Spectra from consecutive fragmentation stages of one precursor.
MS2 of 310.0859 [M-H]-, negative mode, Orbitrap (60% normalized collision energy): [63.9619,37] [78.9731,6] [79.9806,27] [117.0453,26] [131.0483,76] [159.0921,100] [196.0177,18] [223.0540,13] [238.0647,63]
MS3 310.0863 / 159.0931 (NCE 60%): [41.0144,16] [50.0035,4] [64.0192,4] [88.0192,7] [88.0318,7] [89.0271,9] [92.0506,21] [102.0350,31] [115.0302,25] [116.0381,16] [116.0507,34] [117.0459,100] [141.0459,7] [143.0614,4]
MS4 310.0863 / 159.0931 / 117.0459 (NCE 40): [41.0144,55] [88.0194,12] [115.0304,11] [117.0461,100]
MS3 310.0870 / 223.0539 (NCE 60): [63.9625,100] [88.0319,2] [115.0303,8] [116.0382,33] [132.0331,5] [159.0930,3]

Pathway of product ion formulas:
C13H16N3O4S-, minus C3H5NO4S gives C10H11N2-, minus C3H6 gives C7H5N2-
C13H16N3O4S-, minus C3H5NO2 gives C10H11N2O2S-
formula: C13H17N3O4S
smiles: CC(NS(=O)(=O)c1ccc2c(cnn2C(C)C)c1)C(=O)O
